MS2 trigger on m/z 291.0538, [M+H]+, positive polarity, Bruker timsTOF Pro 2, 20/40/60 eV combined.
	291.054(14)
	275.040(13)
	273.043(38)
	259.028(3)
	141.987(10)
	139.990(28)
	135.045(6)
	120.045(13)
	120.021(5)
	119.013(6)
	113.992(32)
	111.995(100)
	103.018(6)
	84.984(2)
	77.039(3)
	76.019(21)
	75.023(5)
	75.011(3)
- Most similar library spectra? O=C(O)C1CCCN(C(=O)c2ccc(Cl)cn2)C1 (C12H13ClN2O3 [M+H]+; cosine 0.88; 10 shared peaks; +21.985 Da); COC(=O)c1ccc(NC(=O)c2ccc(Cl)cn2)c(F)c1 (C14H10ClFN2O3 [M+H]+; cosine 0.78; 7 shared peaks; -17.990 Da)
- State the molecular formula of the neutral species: C14H11ClN2O3
- Label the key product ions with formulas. 273.043 C14H10ClN2O2+; 139.990 C6H3ClNO+; 111.995 C5H3ClN+
- What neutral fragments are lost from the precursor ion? H2O (water) to 273.043
- Key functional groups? ester, amide, methoxy, benzene ring, pyridine, aryl chloride
- Structure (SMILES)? COC(=O)c1ccc(NC(=O)c2cc(Cl)ccn2)cc1
- Common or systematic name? methyl 4-(4-chloropyridine-2-amido)benzoate
